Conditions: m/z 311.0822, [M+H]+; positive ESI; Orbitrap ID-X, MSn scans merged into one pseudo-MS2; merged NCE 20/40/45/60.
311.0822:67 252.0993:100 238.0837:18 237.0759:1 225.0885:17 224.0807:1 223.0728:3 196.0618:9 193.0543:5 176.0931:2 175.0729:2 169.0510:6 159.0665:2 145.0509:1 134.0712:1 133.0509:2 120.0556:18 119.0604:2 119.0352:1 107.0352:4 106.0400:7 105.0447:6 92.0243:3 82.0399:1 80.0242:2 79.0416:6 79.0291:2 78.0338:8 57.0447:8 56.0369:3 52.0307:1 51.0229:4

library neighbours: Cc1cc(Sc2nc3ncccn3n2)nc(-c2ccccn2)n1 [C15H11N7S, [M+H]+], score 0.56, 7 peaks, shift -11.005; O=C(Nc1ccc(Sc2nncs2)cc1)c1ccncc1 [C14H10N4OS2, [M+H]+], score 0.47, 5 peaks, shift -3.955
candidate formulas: C13H10N8S (0.0 ppm), C14H15ClF4O (+0.5 ppm), C9H15FN4O5S (+0.7 ppm), C12H14N4O4S (+4.3 ppm); 33 CHNOPSFCl formulas within 5 ppm
formula: C13H10N8S
fragments: 193.0543 C8H9N4S+; 106.0400 C5H4N3+; 79.0416 C5H5N+; 78.0338 C5H4N+
smiles: Cn1c(Sc2ncc(C#N)c(N)n2)nnc1-c1ccncc1
